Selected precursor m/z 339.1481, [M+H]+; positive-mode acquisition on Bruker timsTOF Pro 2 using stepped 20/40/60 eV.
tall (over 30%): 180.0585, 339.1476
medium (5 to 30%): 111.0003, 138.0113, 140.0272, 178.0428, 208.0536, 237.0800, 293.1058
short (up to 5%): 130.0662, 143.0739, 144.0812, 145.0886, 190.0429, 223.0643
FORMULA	C17H23ClN2O3
SMILES	CCOC(=O)C(C)CNC(=O)C1CCN(c2ccccc2Cl)C1
